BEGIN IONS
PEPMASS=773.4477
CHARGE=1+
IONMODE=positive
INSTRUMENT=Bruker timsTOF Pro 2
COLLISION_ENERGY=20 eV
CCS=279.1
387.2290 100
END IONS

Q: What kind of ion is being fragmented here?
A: [2M+H]+
Q: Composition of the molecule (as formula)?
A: C22H30N2O4
Q: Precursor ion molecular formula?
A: C44H61N4O8+
